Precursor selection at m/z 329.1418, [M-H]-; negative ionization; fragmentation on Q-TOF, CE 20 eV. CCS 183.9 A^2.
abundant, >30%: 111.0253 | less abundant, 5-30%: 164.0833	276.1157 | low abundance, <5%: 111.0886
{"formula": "C17H19FN4O2", "smiles": "Cc1cc(NC(=O)CCCOc2cccc(F)c2)n(CCC#N)n1"}
